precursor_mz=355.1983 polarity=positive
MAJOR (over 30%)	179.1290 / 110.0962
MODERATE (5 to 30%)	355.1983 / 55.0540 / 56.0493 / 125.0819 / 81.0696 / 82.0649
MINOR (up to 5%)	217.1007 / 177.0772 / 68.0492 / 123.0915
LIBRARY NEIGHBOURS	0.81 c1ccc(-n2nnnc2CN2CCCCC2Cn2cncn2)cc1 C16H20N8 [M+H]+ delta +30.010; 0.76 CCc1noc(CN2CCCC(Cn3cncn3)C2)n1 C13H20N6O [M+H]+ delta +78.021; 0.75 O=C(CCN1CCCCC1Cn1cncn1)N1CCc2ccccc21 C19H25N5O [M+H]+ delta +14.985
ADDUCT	[M+H]+
CANDIDATE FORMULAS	C15H32FN2O2PS (+1.2 ppm), C17H22N8O (-1.8 ppm), C14H31FN4OS2 (-3.7 ppm), C11H27ClN8O3 (+4.4 ppm); 20 CHNOPSFCl formulas within 5 ppm
FORMULA	C17H22N8O
SMILES	Cn1cc(-c2cnc(OC3CCN(CCn4nccn4)CC3)nc2)cn1
INSTRUMENT	Orbitrap ID-X
COLLISION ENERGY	NCE 20/30/60 merged
